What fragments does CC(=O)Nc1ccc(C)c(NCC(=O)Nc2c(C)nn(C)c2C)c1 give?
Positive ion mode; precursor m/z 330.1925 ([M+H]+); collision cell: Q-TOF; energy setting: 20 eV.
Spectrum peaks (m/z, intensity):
strong (>30%): 126.1030 [C6H12N3+] 177.1029 [C10H13N2O+] 330.1934 [C17H24N5O2+]
medium (5-30%): 135.0922 [C8H11N2+] 205.0976 [C11H13N2O2+] 288.1823 [C15H22N5O+]
weak (<5%): 166.0982 [C8H12N3O+] 312.1815 [C17H22N5O+]
CCS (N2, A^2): 173.1
